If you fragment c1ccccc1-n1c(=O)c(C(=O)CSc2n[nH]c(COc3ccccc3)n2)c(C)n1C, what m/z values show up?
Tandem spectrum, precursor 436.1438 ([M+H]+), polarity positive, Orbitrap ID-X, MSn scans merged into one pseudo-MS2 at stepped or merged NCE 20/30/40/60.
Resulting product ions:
ProductMz = 56.0494,58.0650,65.0385,104.0493,106.0650,144.0807,154.0649,155.0602,156.0680,169.0760,171.0916,189.1021,201.1021,215.0816,229.0972,233.0743,233.0921,245.0743,273.0694,436.1436
Intensity = 20,9,6,6,23,6,5,6,15,7,25,100,12,10,100,5,38,16,5,17
ion = -,-,C5H5+,-,-,-,-,C10H7N2+,-,C11H9N2+,C11H11N2+,C11H13N2O+,C12H13N2O+,C12H11N2O2+,C13H13N2O2+,C12H13N2OS+,-,C13H13N2OS+,-,C22H22N5O3S+
